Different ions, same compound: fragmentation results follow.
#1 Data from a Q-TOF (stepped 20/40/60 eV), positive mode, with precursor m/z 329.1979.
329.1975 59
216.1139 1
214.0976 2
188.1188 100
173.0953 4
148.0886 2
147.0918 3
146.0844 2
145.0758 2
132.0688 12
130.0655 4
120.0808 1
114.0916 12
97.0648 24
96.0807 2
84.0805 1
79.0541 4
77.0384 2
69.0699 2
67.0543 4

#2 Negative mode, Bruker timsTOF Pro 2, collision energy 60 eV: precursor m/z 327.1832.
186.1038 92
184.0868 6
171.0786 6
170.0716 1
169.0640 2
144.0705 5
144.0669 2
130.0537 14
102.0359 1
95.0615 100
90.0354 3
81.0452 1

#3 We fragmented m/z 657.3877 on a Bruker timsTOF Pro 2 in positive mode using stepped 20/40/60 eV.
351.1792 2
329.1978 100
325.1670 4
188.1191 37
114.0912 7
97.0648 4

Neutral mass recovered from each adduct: 328.1906 from 329.1979 as [M+H]+, 328.1905 from 327.1832 as [M-H]-, 328.1902 from 657.3877 as [2M+H]+.
Q: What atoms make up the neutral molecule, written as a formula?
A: C18H24N4O2
Q: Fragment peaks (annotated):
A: from the [2M+H]+ precursor, 329.1978 C18H25N4O2+, 188.1191 C11H14N3+, 114.0912 C6H12NO+, 97.0648 C6H9O+
Q: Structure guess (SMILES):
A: Cc1cc(C)n(-c2cccc(NC(=O)C(N)C3CCOCC3)c2)n1
Q: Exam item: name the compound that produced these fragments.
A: 2-amino-N-[3-(3,5-dimethyl-1H-pyrazol-1-yl)phenyl]-2-(oxan-4-yl)acetamide
